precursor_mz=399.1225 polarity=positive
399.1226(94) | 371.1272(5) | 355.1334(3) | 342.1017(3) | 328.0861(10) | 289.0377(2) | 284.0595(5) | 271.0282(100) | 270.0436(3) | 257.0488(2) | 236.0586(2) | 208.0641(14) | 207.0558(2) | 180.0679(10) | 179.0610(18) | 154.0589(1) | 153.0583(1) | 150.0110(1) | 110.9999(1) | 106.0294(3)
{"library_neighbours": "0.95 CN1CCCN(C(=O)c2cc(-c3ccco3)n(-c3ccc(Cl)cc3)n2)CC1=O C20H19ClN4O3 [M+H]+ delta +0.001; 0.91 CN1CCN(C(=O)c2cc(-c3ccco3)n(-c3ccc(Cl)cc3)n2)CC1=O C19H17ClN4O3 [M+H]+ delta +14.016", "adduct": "[M+H]+", "candidate_formulas": "C20H19ClN4O3 (+1.6 ppm), C17H26Cl2F2N2S (-2.4 ppm), C10H22ClF3N6O3S (+9.4 ppm); 188 CHNOPSFCl formulas within 10 ppm", "formula": "C20H19ClN4O3", "rdbe": "13", "smiles": "c1ccc(-n2nc(C(=O)N3CCCN(C)C(=O)C3)cc2-c2ccco2)cc1Cl", "instrument": "Bruker timsTOF Pro 2", "collision_energy": "20/40/60 eV combined", "ccs": "192.2"}
